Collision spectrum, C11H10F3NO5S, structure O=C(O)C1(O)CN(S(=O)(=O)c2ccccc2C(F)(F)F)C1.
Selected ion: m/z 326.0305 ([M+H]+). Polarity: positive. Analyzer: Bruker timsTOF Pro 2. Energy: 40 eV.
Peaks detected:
145.027=1.000 C7H4F3+
102.034=0.369
165.996=0.198
170.992=0.192
186.003=0.132
218.010=0.119
130.041=0.115
Ion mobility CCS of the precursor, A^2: 158.0
